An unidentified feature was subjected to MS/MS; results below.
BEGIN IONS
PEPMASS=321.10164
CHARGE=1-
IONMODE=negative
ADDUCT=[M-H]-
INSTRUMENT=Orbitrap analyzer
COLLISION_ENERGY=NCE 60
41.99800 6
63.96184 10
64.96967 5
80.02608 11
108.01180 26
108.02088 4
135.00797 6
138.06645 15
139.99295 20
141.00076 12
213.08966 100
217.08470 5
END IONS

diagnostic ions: 41.99800 = cyanate
formula: C14H18N4O3S
rdbe: 8
groups: amide; sulfonamide; benzene ring; pyrazole
smiles: Cc1cc(NC(=O)c2ccc(S(=O)(=O)N(C)C)cc2)n(C)n1
